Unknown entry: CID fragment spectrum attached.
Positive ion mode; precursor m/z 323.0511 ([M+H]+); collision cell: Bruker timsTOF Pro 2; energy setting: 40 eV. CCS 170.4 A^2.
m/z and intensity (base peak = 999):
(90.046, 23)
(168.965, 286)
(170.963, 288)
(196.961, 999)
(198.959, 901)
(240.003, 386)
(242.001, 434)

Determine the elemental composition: C13H15BrN4O. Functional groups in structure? amide; benzene ring; aryl bromide. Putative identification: 3-bromo-5-methyl-N-[2-(3-methyl-4H-1,2,4-triazol-4-yl)ethyl]benzamide. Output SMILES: Cc1cc(Br)cc(C(=O)NCCn2cnnc2C)c1.
